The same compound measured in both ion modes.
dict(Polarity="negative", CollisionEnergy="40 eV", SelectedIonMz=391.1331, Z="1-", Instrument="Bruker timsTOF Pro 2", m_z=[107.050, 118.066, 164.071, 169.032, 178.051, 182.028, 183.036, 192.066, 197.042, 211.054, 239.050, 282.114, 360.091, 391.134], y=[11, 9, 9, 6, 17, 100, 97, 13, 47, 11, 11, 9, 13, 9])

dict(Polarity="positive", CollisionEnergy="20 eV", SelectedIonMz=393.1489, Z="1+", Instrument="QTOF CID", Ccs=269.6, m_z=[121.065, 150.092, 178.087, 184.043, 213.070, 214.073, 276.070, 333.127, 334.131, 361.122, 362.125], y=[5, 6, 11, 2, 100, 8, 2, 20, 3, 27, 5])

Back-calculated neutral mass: 392.1404 from 391.1331 as [M-H]-, 392.1416 from 393.1489 as [M+H]+.
1. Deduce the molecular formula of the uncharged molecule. C19H24N2O5S
2. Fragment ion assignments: from the [M-H]- precursor, 360.091 C18H18NO5S-, 192.066 C10H10NO3-, 183.036 C8H9NO2S-, 182.028 C8H8NO2S-, 107.050 C7H7O-
3. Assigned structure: COc1cccc(C(OC)C(=O)N(C)C(C)c2cccc(S(N)(=O)=O)c2)c1
